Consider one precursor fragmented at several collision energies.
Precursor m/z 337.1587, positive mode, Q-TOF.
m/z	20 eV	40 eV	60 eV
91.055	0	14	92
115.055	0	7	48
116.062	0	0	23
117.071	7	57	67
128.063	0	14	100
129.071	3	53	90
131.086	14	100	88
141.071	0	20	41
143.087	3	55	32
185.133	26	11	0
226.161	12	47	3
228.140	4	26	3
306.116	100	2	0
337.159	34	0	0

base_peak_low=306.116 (C16H20NO3S+); base_peak_high=128.063 (C10H8+)
Question: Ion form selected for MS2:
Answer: [M+H]+
Question: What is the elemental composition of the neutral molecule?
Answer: C17H24N2O3S
Question: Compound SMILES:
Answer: O=S(=O)(CC(=O)N1CCCC1C1CCCc2ccccc21)NC
Question: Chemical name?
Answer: N-methyl-2-oxo-2-[2-(1,2,3,4-tetrahydronaphthalen-1-yl)pyrrolidin-1-yl]ethane-1-sulfonamide
